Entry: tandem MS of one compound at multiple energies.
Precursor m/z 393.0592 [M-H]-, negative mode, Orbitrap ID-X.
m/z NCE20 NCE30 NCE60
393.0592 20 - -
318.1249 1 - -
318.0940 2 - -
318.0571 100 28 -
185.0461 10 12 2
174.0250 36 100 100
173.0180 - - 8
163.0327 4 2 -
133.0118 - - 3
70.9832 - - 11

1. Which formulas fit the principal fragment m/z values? 174.0250 C9H6N2S-
2. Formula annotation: C18H14N6OS2
3. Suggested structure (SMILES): CSc1nnnn1-c1ccc(C(=O)Nc2nc(-c3ccccc3)cs2)cc1
